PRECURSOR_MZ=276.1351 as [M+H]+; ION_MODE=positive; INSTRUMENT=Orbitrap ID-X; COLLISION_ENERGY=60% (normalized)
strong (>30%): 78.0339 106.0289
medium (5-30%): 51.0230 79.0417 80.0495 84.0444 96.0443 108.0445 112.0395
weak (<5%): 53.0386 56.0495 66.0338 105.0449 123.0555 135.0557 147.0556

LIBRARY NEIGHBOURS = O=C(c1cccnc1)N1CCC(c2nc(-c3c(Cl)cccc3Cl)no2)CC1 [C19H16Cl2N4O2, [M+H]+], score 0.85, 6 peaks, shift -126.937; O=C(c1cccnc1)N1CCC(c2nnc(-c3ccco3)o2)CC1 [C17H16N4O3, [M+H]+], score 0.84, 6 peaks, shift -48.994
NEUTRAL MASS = 275.1270
CANDIDATE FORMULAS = C9H20F3N3OS (-0.3 ppm), C11H18FN3O4 (-1.1 ppm), C14H17N3O3 (+3.0 ppm), C13H22ClNO3 (-3.6 ppm), C12H19F2N3S (+3.8 ppm); 7 CHNOPSFCl formulas within 5 ppm
FORMULA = C14H17N3O3
FRAGMENTS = 108.0445 C6H6NO+; 106.0289 C6H4NO+; 78.0339 C5H4N+
GROUPS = amide, imide, pyridine
SMILES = CCCN(C(=O)c1cccnc1)C1CC(=O)N(C)C1=O
